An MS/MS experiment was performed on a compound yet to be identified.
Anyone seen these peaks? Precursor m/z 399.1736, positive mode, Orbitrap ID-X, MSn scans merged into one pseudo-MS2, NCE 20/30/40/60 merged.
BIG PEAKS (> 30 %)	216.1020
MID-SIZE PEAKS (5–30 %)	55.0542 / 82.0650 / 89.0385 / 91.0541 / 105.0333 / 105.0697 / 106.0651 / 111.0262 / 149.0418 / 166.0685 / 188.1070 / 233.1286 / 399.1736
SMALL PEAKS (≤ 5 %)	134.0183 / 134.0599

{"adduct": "[M+H]+", "formula": "C22H26N2O3S", "rdbe": "11", "smiles": "C1Cc2sccc2C(C)(CNC(=O)c2ccc(CN3CCCCC3=O)cc2)O1", "name": "N-({4-methyl-4H,6H,7H-thieno[3,2-c]pyran-4-yl}methyl)-4-[(2-oxopiperidin-1-yl)methyl]benzamide"}
